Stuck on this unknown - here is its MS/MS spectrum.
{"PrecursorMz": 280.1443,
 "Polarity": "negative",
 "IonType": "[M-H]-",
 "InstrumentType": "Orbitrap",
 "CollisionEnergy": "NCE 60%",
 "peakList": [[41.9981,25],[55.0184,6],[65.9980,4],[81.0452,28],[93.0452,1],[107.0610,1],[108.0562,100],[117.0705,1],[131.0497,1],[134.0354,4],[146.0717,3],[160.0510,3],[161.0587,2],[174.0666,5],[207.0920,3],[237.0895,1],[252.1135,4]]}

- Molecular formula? C17H19N3O
- Molecular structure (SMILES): Cc1ncc(NC(=O)C2(Cc3ccccc3)CCC2)cn1
